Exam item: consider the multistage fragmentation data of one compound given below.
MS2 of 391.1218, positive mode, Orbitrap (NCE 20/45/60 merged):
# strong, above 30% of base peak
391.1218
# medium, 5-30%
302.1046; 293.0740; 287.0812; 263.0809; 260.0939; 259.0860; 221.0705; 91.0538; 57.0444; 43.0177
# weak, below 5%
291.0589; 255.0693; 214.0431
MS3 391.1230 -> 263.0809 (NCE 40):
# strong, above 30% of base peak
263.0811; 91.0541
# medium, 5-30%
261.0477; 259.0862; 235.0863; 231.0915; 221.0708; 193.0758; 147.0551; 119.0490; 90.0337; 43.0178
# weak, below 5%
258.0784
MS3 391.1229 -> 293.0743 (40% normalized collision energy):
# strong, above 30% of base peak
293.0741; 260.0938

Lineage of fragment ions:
C21H19N4O2S+ -(C5H8N2S)-> C16H11N2O2+
Give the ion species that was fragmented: [M+H]+. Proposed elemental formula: C21H18N4O2S. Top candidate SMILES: CNc1nc(C)c(-c2nc3ccccc3c(=O)n2-c2ccc(C(C)=O)cc2)s1.
